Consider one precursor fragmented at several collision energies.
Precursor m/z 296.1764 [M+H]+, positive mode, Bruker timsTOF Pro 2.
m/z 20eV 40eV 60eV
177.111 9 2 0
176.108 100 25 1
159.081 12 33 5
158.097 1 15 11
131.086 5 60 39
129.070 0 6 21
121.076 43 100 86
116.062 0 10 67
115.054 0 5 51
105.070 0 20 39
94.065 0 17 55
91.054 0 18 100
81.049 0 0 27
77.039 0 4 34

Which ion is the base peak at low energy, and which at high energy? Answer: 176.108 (C11H14NO+) and 91.054 (C7H7+), respectively.
Formula: C18H21N3O
Smiles: Cc1ccc(C2CC2)c(C(=O)NC2CCCc3cn[nH]c32)c1
